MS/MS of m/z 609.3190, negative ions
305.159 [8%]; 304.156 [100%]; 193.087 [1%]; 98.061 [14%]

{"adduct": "[2M-H]-", "neutral_mass": "305.1627", "formula": "C17H23NO4", "fragments": "304.156 C17H22NO4-, 98.061 C5H8NO-", "smiles": "CCOc1ccc(CC(CNC(=O)C2CC2C)C(=O)O)cc1", "instrument": "Bruker timsTOF Pro 2", "collision_energy": "stepped 20/40/60 eV", "ccs": "254.1"}
